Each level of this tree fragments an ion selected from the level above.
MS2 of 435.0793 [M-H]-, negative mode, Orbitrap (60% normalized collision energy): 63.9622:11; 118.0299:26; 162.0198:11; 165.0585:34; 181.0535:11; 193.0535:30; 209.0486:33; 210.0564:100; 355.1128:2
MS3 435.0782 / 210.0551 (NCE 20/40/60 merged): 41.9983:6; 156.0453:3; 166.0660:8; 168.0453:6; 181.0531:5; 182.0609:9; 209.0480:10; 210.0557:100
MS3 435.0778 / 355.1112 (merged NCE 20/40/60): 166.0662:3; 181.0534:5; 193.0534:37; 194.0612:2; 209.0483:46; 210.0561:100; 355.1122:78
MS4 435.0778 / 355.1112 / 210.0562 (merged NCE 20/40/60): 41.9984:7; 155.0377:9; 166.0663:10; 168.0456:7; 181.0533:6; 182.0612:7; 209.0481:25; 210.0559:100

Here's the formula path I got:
C20H20ClN2O5S-, minus C7H12ClNO3S gives C13H8NO2-
C20H20ClN2O5S-, minus CHClO2 gives C19H19N2O3S-, minus C6H11NOS gives C13H8NO2-
{"formula": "C20H21ClN2O5S", "smiles": "c1cccc(C(=O)O)c1NC(=O)c1cc(S(=O)(=O)N2CCCCCC2)ccc1Cl"}
